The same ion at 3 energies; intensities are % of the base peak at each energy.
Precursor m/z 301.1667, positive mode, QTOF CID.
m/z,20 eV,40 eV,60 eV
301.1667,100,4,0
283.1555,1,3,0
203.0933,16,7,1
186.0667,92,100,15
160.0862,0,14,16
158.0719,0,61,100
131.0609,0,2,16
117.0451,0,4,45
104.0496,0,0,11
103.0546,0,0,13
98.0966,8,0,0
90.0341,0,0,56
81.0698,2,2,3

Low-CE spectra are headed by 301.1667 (C16H21N4O2+); high-CE spectra are headed by 158.0719 (C9H8N3+).
Question: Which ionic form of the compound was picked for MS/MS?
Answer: [M+H]+
Question: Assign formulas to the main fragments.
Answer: 203.0933 C10H11N4O+; 186.0667 C10H8N3O+; 160.0862 C9H10N3+; 158.0719 C9H8N3+; 104.0496 C7H6N+; 90.0341 C6H4N+
Question: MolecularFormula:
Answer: C16H20N4O2
Question: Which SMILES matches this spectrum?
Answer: Cc1nnc(-c2ccc(C(=O)NC3CCOC3(C)C)cc2)[nH]1
